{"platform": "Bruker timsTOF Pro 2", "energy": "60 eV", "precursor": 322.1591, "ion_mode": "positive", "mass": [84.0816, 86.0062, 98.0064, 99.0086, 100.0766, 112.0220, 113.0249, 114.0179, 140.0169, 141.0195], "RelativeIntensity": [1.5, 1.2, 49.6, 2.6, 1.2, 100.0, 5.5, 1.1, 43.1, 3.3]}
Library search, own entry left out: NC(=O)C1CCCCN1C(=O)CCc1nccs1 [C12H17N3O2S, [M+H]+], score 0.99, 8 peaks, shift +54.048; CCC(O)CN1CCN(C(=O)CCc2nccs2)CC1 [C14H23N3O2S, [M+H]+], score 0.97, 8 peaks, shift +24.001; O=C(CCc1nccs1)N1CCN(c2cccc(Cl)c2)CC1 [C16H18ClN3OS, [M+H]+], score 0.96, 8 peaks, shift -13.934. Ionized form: [M+H]+. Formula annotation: C16H23N3O2S. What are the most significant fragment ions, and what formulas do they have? 140.0169 C6H6NOS+, 112.0220 C5H6NS+, 98.0064 C4H4NS+. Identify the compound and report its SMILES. O=C(CCc1nccs1)N1CCC(N2CCCCC2=O)CC1. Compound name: 1'-[3-(1,3-thiazol-2-yl)propanoyl]-[1,4'-bipiperidin]-2-one.
